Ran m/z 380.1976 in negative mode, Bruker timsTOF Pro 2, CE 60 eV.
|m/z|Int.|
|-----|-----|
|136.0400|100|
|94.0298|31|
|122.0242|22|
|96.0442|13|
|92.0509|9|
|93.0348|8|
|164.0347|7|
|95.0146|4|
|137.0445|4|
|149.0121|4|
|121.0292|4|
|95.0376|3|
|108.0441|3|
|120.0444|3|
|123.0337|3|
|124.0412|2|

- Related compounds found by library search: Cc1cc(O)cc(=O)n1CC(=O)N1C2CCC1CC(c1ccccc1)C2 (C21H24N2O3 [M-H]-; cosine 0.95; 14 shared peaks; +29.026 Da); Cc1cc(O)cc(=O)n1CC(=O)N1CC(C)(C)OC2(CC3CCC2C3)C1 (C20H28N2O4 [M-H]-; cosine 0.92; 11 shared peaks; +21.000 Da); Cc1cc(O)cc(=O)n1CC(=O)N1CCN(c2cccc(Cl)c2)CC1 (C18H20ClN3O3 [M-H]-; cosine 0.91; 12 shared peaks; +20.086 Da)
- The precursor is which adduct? [M-H]-
- Which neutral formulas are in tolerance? C22H27N3O3 (-1.0 ppm), C15H27N9OS (-2.8 ppm), C19H28FN3O4 (-4.0 ppm), C16H29F2N3O5 (-7.0 ppm), C17H33FNO5P (-8.3 ppm); 51 CHNOPSFCl formulas within 10 ppm
- Which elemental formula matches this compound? C22H27N3O3
- Fragment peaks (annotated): 164.0347 C8H6NO3-, 136.0400 C7H6NO2-, 122.0242 C6H4NO2-, 96.0442 C5H6NO-, 95.0146 C5H3O2-, 94.0298 C5H4NO-, 93.0348 C6H5O-, 92.0509 C6H6N-
- Tentative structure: C(=O)(Cn1c(C)cc(O)cc1=O)N1CCC2(CCN(Cc3ccccc3)C2)C1
- Title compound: 1-(2-{7-benzyl-2,7-diazaspiro[4.4]nonan-2-yl}-2-oxoethyl)-4-hydroxy-6-methyl-1,2-dihydropyridin-2-one
